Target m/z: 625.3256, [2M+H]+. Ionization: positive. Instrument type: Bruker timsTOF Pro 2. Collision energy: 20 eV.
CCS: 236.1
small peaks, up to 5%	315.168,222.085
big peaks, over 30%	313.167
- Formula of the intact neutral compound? C17H20N4O2
- Major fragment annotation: 313.167 C17H21N4O2+
